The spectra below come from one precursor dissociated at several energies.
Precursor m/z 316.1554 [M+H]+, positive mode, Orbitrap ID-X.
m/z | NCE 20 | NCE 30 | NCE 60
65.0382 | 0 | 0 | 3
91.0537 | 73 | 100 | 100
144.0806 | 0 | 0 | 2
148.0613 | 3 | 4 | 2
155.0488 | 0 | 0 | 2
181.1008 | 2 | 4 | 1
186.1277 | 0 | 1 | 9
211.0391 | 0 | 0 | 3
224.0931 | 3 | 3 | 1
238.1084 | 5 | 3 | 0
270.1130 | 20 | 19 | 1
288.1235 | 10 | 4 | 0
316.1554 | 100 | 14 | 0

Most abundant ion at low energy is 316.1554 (C19H18N5+); at high energy it is 91.0537 (C7H7+).
fragments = 91.0537 C7H7+
formula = C19H17N5
smiles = c1cccc(CN(Cc2ccccc2)c2ncc(C#N)c(N)n2)c1
